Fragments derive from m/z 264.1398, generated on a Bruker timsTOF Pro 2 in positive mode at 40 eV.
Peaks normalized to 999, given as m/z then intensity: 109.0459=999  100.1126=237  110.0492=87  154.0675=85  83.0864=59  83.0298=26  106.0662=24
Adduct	[M+H-H2O]+
Neutral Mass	281.1427
Precursor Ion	C15H19FNO2+
Fragments	154.0675 C8H9FNO+; 109.0459 C7H6F+; 100.1126 C6H14N+; 83.0864 C6H11+
Diagnostic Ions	109.0459 = fluorobenzyl
Formula	C15H20FNO3
Rdbe	6
Groups	carboxylic acid; amide; benzene ring; aryl fluoride
Smiles	CCC(CC)(CNC(=O)Cc1ccccc1F)C(=O)O
